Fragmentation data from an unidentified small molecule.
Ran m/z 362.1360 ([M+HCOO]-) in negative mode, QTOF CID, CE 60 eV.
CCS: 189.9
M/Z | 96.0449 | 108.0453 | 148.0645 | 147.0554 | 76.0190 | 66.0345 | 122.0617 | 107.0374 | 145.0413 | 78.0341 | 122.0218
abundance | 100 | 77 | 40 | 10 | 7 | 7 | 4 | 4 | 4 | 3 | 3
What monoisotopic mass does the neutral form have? 317.1376. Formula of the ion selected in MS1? C17H20N3O6-. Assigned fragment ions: 148.0645 C8H8N2O-, 147.0554 C8H7N2O-, 122.0617 C7H8NO-, 108.0453 C6H6NO-, 107.0374 C6H5NO-, 96.0449 C5H6NO-, 76.0190 C5H2N-, 66.0345 C4H4N-. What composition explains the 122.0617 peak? C7H8NO-. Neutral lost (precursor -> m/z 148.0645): C9H12NO5. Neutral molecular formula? C16H19N3O4. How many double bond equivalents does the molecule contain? 9. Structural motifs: methoxy, urea, pyridine, furan. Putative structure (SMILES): COc1ccc(C2OCCC2NC(=O)NCc2ccco2)cn1.
